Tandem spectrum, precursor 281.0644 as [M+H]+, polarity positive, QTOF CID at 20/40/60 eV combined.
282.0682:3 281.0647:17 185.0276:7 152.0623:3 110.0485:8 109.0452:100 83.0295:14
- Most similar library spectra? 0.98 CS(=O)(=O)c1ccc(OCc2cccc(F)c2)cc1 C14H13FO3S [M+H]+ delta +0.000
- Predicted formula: C14H13FO3S
- Formula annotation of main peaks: 185.0276 C8H9O3S+, 152.0623 C12H8+, 109.0452 C7H6F+
- Diagnostic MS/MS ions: 109.0452 = fluorobenzyl
- Suggested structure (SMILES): CS(=O)(=O)c1ccc(OCc2ccccc2F)cc1
